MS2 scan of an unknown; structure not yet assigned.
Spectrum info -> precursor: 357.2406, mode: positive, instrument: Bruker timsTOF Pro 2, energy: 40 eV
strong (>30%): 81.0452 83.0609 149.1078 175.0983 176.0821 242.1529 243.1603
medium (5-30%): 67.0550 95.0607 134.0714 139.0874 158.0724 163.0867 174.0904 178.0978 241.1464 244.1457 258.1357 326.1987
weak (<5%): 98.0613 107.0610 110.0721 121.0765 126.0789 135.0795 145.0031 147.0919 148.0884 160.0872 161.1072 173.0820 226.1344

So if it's [M+H]+, the molecule itself is 357.2406 - 1.0073 = 356.2333 Da.
10 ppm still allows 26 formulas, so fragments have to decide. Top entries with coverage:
C16H29FN6O2 -0.8 ppm, 61%
C17H33N4O2P -2.2 ppm, 60%
C19H28N6O +2.4 ppm, 98%
C18H32N2O5 +6.2 ppm, 66%
C16H32N6OS -7.0 ppm, 57%
We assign C19H28N6O, which fits the MS/MS peaks best (+2.4 ppm; RDBE = 9).
Can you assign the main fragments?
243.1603 C14H19N4+, loss of C5H10N2O
176.0821 C9H10N3O+, loss of C10H19N3
175.0983 C9H11N4+, loss of C10H18N2O
149.1078 C9H13N2+, loss of C10H16N4O
95.0607 C5H7N2+, loss of C14H22N4O
83.0609 C4H7N2+, loss of C15H22N4O
81.0452 C4H5N2+, loss of C15H24N4O
So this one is (5R,6R)-5-{[(1-cyclopentyl-1H-pyrazol-5-yl)methyl]amino}-1-methyl-6-(1-methyl-1H-imidazol-2-yl)piperidin-2-one, C19H28N6O, with SMILES CN1C(=O)CCC(NCc2ccnn2C2CCCC2)C1c1nccn1C.
